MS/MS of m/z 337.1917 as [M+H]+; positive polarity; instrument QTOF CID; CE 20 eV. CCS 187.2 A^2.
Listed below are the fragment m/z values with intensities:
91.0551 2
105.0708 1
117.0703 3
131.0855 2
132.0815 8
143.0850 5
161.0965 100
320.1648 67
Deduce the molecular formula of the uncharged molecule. C21H24N2O2
Elucidated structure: NC1c2ccccc2CC1NC(=O)C1(c2ccccc2)CCOCC1
